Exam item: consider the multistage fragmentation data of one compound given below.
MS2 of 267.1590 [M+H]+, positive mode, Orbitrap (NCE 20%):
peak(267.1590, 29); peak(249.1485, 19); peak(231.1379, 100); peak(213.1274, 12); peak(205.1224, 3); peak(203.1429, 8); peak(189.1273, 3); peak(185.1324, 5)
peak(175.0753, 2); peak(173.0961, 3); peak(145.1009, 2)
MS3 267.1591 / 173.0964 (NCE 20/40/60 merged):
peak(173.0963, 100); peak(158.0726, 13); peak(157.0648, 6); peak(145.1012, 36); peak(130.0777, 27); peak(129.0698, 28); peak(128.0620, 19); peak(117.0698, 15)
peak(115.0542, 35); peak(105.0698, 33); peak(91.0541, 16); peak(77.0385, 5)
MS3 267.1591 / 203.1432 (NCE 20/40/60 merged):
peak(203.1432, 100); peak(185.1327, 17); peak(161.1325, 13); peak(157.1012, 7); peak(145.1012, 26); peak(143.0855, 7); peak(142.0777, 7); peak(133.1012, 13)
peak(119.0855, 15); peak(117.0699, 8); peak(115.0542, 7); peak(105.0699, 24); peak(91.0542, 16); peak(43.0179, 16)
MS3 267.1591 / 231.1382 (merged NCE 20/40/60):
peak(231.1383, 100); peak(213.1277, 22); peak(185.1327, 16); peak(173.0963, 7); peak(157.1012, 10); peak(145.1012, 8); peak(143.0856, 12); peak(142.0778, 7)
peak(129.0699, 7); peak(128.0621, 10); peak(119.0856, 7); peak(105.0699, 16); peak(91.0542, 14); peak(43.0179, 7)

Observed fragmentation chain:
C15H23O4+, minus C3H10O3 gives C12H13O+
C15H23O4+, minus CH4O3 gives C14H19O+
C15H23O4+, minus H4O2 gives C15H19O2+
formula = C15H22O4
np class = Terpenoids / Sesquiterpenoids
smiles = C12CC(C)(O)C3CCC(C)(O)C3CC1=C(C)C(=O)O2
name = Zedoalactone c
